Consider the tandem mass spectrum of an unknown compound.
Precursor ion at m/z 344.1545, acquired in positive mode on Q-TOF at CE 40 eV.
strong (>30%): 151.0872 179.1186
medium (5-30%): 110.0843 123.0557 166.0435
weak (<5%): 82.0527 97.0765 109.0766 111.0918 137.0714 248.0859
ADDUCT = [M+H]+
NEUTRAL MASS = 343.1467
PRECURSOR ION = C17H22N5OS+
FORMULA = C17H21N5OS
SMILES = c1(C2OCCCC2Nc2ncnc3sc(C)cc23)nccn1CC
